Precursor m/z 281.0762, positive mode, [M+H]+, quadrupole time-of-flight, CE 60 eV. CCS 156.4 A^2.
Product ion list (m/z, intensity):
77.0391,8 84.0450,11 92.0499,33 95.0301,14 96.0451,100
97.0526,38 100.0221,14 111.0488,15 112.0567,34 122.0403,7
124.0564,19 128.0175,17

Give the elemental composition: C13H13FN2O2S
What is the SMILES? Cc1cc(CSCC(=O)Nc2ccccc2F)on1
Any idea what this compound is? N-(2-fluorophenyl)-2-{[(3-methyl-1,2-oxazol-5-yl)methyl]sulfanyl}acetamide
